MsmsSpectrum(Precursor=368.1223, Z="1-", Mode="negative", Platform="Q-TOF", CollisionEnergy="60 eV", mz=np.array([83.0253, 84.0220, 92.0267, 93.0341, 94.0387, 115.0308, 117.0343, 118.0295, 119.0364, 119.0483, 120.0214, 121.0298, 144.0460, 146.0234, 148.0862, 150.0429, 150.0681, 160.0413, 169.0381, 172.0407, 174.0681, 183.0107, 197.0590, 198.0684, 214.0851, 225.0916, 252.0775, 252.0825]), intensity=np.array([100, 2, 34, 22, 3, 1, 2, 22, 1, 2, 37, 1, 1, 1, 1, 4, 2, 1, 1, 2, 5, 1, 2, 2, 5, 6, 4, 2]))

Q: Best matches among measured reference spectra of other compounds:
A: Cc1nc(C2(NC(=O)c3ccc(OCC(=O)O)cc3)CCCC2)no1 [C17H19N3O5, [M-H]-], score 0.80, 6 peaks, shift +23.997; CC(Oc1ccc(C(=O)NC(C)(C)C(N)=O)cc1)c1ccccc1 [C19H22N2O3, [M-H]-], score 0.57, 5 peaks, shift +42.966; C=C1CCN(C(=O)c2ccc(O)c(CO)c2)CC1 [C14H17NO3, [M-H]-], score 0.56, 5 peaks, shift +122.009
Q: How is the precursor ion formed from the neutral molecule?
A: [M-H]-
Q: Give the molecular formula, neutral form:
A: C17H18F3N3O3
Q: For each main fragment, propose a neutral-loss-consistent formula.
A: 118.0295 C7H4NO-, 93.0341 C6H5O-, 83.0253 C3H3N2O-
Q: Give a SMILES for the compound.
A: Cc1nc(C2(NC(=O)c3ccc(OCC(F)(F)F)cc3)CCCC2)no1
